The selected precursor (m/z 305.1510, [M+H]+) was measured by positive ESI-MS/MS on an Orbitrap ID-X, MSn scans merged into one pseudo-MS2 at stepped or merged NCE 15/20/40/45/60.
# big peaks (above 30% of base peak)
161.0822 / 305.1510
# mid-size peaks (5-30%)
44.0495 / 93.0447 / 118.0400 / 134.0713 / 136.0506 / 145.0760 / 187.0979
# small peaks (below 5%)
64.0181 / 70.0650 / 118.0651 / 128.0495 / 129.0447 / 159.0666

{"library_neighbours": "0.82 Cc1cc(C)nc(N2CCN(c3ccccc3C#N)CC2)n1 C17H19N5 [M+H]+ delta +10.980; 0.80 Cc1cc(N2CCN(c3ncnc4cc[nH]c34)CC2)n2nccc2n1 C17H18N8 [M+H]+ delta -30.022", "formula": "C17H16N6", "fragments": "187.0979 C10H11N4+; 161.0822 C8H9N4+; 145.0760 C9H9N2+; 118.0400 C6H4N3+; 44.0495 C2H6N+", "smiles": "N#Cc1ccccc1N1CCN(c2ncnc3[nH]ccc23)CC1"}
